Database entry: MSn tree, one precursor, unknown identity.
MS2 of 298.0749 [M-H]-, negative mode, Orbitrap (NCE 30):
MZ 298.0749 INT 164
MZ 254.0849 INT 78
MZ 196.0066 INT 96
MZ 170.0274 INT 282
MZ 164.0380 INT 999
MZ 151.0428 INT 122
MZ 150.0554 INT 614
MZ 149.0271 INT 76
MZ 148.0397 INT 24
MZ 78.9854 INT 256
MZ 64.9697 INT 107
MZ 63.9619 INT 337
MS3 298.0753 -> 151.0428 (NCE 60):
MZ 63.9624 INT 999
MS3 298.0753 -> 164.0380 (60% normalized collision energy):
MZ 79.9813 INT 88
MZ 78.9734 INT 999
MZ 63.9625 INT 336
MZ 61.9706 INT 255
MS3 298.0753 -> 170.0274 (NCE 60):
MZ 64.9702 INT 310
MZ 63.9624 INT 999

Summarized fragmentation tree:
C13H16NO5S- -(C8H5NO2)-> C5H11O3S-
C13H16NO5S- -(C8H6O2)-> C5H10NO3S-
C13H16NO5S- -(C6H8O3)-> C7H8NO2S-
{"formula": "C13H17NO5S", "smiles": "C1COC(CS(=O)(=O)NCc2cccc(C(=O)O)c2)C1"}
